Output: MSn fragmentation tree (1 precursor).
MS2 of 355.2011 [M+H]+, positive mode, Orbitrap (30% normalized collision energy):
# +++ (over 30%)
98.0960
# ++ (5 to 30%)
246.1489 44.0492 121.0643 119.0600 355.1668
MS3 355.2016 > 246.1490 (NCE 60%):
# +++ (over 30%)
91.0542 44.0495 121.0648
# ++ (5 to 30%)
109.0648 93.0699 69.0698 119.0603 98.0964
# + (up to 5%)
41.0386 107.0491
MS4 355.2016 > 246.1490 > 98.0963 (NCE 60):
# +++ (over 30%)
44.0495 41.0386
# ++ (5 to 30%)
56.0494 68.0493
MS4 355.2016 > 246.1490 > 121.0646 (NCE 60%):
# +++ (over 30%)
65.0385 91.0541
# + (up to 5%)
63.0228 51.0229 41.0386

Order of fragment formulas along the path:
C21H27N2O3+ -(C6H7NO)-> C15H20NO2+ -(C9H8O2)-> C6H12N+
C21H27N2O3+ -(C6H7NO)-> C15H20NO2+ -(C7H11NO)-> C8H9O+
formula	C21H26N2O3
smiles	COc1ccccc1CC(=O)N1CCCC(COc2cccc(C)n2)C1
